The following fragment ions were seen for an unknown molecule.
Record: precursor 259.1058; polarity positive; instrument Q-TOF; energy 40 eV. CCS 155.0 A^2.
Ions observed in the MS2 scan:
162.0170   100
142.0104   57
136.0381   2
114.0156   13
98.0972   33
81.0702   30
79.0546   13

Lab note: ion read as [M+H-H2O]+, so M = 259.1058 + 17.0033 = 276.1091 Da.
10 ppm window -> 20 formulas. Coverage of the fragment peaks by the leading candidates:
C12H15F3N2O2 +1.9 ppm, 100%
C8H17N6O3P -3.2 ppm, 77%
C10H20N4OS2 +4.5 ppm, 77%
C12H18F2N2OS -6.2 ppm, 76%
C14H16N2O4 -6.9 ppm, 72%
For C12H15F3N2O2, m/z 142.0104 corresponds to C6H2F2NO+; C8H17N6O3P offers no such fragment.
Selected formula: C12H15F3N2O2 (error +1.9 ppm, RDBE 5).
Given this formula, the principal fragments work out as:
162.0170 C6H3F3NO+, loss of C6H11N
142.0104 C6H2F2NO+, loss of C6H12FN
98.0972 C6H12N+, loss of C6H2F3NO
81.0702 C6H9+, loss of C6H5F3N2O
79.0546 C6H7+, loss of C6H7F3N2O
Here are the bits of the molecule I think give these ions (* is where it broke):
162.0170 *C(=O)c1ccc(C(F)(F)F)[nH]1
98.0972 *NCC1CCCC1*
81.0702 *CC1CCCC1*
79.0546 *CC1CCCC1*
Assigned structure C(=O)(NCC1CCCC1O)c1ccc(C(F)(F)F)[nH]1; molecular formula C12H15F3N2O2.
Record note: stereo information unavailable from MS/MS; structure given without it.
